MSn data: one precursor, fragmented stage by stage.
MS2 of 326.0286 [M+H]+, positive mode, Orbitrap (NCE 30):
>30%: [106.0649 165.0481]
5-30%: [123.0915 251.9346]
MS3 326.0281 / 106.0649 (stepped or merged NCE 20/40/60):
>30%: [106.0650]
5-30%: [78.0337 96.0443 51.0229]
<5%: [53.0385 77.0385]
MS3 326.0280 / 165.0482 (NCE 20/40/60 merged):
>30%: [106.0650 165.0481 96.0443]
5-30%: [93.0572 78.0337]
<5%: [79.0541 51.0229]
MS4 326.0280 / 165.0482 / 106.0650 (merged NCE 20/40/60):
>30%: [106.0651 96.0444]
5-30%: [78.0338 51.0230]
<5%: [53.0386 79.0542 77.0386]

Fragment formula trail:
C14H14Cl2N3S+, minus C7H6Cl2N2S gives C7H8N+
C14H14Cl2N3S+, minus C6H5Cl2N gives C8H9N2S+, minus CHNS gives C7H8N+
Identify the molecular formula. C14H13Cl2N3S. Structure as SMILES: S=C(NCCc1ccccn1)Nc1ccc(Cl)c(Cl)c1.
